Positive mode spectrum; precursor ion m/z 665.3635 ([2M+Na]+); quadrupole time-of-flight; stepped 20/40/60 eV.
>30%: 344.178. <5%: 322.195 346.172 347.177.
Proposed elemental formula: C17H27N3OS
Exercise: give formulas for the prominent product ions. 344.178 C17H27N3NaOS+
Degree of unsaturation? 6
